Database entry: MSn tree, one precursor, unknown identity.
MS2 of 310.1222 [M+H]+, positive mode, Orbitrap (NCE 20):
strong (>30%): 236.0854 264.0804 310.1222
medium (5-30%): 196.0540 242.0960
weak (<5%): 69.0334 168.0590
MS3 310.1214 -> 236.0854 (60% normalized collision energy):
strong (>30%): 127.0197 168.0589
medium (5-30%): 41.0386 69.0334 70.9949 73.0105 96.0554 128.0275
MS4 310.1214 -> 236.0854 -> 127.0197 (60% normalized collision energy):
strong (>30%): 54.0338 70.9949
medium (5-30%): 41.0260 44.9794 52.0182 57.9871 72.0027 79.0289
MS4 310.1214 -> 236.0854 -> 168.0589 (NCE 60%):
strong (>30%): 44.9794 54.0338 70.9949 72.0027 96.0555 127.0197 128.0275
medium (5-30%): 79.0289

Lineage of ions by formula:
C14H20N3O3S+ -(C3H6O2)-> C11H14N3OS+ -(C7H9O)-> C4H5N3S+
C14H20N3O3S+ -(C3H6O2)-> C11H14N3OS+ -(C4H4O)-> C7H10N3S+
- Suggest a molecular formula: C14H19N3O3S
- Candidate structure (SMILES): CCOC(=O)C(CC)Sc1ccc(NC(=O)C2CC2)nn1
